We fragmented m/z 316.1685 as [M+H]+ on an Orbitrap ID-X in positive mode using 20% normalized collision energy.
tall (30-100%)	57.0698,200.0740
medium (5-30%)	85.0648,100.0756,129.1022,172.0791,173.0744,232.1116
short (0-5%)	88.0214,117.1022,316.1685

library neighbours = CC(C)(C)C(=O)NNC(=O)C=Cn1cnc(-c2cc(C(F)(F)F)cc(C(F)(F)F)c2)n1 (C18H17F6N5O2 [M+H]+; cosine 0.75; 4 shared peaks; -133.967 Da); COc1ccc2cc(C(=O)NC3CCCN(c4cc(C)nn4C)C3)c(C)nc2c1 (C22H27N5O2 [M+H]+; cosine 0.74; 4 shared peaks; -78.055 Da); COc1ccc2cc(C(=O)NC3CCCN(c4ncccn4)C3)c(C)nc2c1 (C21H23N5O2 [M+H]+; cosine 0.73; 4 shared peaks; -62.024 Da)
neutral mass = 315.1617
formula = C14H25N3O3S
fragments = 200.0740 C9H14NO2S+; 172.0791 C8H14NOS+; 57.0698 C4H9+
diagnostic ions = 57.0698 = butyl cation
smiles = CC(=O)NCCCNC(=O)C1CSCN1C(=O)C(C)(C)C
